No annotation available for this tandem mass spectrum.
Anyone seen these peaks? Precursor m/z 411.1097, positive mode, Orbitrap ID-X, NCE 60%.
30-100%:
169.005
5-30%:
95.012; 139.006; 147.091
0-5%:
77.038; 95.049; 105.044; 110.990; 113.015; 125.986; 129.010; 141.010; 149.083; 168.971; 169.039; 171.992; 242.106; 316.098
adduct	[M+H]+
formula	C22H19ClN2O4
smiles	COc1ccc(Cl)cc1C(=O)Nc1ccc2c(c1)CCCN2C(=O)c1ccco1
